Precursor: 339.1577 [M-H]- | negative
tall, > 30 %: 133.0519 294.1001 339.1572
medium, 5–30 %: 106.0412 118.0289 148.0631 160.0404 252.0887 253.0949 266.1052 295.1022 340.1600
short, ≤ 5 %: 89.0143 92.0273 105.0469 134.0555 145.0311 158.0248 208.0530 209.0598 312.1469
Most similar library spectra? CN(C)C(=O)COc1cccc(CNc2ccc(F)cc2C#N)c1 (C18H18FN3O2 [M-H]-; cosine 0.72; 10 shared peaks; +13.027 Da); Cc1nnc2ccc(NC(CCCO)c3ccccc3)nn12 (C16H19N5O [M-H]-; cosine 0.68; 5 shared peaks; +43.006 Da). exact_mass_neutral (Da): 340.1648. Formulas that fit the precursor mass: C17H20N6O2 (+0.6 ppm), C15H29ClO6 (-0.9 ppm), C11H25ClN6O4 (+7.0 ppm); 45 CHNOPSFCl formulas within 10 ppm. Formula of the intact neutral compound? C17H20N6O2. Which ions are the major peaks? 294.1001 C15H12N5O2-; 266.1052 C14H12N5O-; 252.0887 C13H10N5O-; 160.0404 C9H6NO2-; 148.0631 C6H6N5-; 133.0519 C6H5N4-; 118.0289 C7H4NO-. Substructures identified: amide, benzene ring. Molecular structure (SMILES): Cc1nc2ccc(NCc3cccc(OCC(=O)N(C)C)c3)nn2n1. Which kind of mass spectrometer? Bruker timsTOF Pro 2. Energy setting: 20/40/60 eV combined. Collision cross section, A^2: 179.2.
